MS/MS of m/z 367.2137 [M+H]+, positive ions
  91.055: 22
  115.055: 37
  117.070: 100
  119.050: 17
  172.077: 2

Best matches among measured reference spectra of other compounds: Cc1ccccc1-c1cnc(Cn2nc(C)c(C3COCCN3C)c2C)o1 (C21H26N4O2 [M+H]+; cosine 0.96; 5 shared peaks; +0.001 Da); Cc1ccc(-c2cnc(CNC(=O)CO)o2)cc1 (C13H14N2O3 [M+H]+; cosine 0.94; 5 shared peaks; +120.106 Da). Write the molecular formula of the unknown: C21H26N4O2. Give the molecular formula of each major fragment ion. 91.055 C7H7+. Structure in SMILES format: O1CCN(C)C(c2c(C)nn(Cc3ncc(-c4ccc(C)cc4)o3)c2C)C1. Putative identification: 3-(3,5-dimethyl-1-{[5-(4-methylphenyl)-1,3-oxazol-2-yl]methyl}-1H-pyrazol-4-yl)-4-methylmorpholine. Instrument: Bruker timsTOF Pro 2. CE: 60 eV. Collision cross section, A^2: 199.8.
